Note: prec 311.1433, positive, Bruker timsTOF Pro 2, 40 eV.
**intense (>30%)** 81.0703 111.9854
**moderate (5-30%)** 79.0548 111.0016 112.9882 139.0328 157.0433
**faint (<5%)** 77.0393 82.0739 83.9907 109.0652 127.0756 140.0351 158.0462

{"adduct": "[M+H]+", "neutral_mass": "310.1351", "precursor_ion": "C15H23N2O3S+", "fragments": "139.0328 C6H7N2S+, 111.9854 C4H2NOS+, 81.0703 C6H9+", "formula": "C15H22N2O3S", "rdbe": "6", "groups": "ester, amide, thiazole", "smiles": "CCOC(=O)C1CCC(N(CC)C(=O)c2cscn2)CC1"}
